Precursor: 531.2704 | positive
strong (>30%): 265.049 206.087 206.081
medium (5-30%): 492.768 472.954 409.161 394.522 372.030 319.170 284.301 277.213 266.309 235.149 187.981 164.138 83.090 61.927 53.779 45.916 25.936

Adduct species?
[2M+H]+
What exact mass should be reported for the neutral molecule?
265.1314
Which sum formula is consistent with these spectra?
C14H19NO4
Q: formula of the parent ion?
C28H39N2O8+
Top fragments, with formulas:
206.081 C11H12NO3+
Structure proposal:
c1(C)cc(C)c(NC(=O)COC(C)C)cc1C(=O)O
Instrument:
Bruker timsTOF Pro 2
Which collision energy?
60 eV
Collision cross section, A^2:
220.4
